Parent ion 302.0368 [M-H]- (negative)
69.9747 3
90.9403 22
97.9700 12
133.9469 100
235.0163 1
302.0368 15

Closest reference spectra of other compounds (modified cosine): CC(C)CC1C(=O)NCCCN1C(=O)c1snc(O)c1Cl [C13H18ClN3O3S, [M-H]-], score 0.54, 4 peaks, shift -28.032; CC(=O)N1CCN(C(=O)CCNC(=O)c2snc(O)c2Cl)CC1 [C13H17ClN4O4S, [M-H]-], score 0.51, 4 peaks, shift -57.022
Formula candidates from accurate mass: C10H16Cl2FNO4 (+0.1 ppm), C11H14ClN3O3S (-1.2 ppm), C11H11ClF5NO (-2.8 ppm), C8H15ClFN3O4S (-5.0 ppm); 59 CHNOPSFCl formulas within 10 ppm
Predicted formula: C11H14ClN3O3S
Structure, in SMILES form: CNC(=O)C1CCCCN1C(=O)c1snc(O)c1Cl
Instrument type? Bruker timsTOF Pro 2
Energy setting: stepped 20/40/60 eV
Collision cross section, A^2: 227.5
